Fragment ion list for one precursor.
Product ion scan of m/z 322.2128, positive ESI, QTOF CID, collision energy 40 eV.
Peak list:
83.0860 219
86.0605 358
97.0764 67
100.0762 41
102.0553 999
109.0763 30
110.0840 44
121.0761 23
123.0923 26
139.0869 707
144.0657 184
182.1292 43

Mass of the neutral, [M+H]+ basis: 322.2128 - 1.0073 = 321.2055 Da
Tolerance 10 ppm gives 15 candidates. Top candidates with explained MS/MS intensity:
C17H27N3O3 +0.9 ppm, 100%
C11H28N7O2P +4.1 ppm, 99%
C10H24FN9O2 +5.7 ppm, 92%
Tied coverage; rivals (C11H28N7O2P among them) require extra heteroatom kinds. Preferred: C17H27N3O3, +0.9 ppm, RDBE 6.
Sub-formulas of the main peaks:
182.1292 C9H16N3O+, loss of C8H12O2
144.0657 C6H10NO3+, loss of C11H18N2
139.0869 C7H11N2O+, loss of C10H17NO2
110.0840 C6H10N2+, loss of C11H18NO3
102.0553 C4H8NO2+, loss of C13H20N2O
100.0762 C5H10NO+, loss of C12H18N2O2; methylene-morpholinium
97.0764 C5H9N2+, loss of C12H19NO3
86.0605 C4H8NO+, loss of C13H20N2O2
83.0860 C6H11+, loss of C11H17N3O3
Candidate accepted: Cc1n[nH]c(C)c1C1COCCN1C(=O)COC1CCCCC1, C17H27N3O3.
